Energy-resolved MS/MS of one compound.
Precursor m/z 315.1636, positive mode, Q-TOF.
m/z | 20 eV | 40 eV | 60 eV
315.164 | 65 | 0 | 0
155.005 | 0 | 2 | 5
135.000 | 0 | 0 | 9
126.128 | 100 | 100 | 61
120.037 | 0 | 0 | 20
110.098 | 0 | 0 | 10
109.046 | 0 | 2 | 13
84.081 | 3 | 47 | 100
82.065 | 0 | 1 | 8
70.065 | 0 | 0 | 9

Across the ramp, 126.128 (C8H16N+) is the base peak at the low end and 84.081 (C5H10N+) at the high end.
{"adduct": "[M+H]+", "fragments": "126.128 C8H16N+; 120.037 C8H5F+; 110.098 C7H12N+; 109.046 C7H6F+; 84.081 C5H10N+", "formula": "C16H24ClFN2O", "smiles": "CC(C)N1CCC(NC(CO)c2ccc(Cl)c(F)c2)CC1"}
